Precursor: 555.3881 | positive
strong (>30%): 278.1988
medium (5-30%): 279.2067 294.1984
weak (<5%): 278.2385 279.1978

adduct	[2M+H]+
formula	C14H23N5O
fragments	278.1988 C14H24N5O+
instrument	Bruker timsTOF Pro 2
collision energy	20 eV
ccs	247.5
